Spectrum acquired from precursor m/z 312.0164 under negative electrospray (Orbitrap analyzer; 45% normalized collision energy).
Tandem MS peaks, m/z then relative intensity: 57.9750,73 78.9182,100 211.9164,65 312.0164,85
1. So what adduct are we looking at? [M-H]-
2. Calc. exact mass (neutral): 313.0248
3. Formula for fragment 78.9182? Br-
4. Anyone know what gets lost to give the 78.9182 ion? C12H15N3S
5. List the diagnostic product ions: 78.9182 = bromide
6. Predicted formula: C12H16BrN3S
7. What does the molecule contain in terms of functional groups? tertiary amine, aniline nitrogen, benzene ring, piperazine, aryl bromide
8. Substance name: N-(4-bromophenyl)-4-methylpiperazine-1-carbothioamide
9. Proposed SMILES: CN1CCN(C(=S)Nc2ccc(Br)cc2)CC1
